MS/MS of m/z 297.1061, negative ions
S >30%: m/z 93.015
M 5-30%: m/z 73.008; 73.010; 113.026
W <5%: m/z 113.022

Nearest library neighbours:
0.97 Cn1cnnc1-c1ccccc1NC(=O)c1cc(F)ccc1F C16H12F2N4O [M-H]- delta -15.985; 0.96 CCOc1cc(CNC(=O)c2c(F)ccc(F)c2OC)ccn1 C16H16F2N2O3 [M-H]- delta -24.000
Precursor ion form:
[M-H]-
Which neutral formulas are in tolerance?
C16H20ClFO2 (-0.7 ppm), C14H16F2N2O3 (+1.6 ppm), C19H19ClO (+3.1 ppm), C10H15FN8S (+3.1 ppm), C9H17ClF2N6O (+4.5 ppm); 37 CHNOPSFCl formulas within 10 ppm
Which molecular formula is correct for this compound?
C14H16F2N2O3
Compound:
2-[4-(2,6-difluorobenzoyl)piperazin-1-yl]propanoic acid
Structure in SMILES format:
C(C)(C(=O)O)N1CCN(C(=O)c2c(F)cccc2F)CC1
Instrument:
Bruker timsTOF Pro 2
Collision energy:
60 eV
CCS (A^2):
172.8
